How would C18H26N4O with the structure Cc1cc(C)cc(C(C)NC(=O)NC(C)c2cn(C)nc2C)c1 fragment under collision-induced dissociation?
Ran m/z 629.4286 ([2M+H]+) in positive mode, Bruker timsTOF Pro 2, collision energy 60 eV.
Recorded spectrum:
high (30-100%): 123.0920 [C7H11N2+] | mid (5-30%): 97.0783; 166.0977 [C8H12N3O+]; 133.1038 | low (0-5%): 133.1061; 81.0567
CCS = 260.0
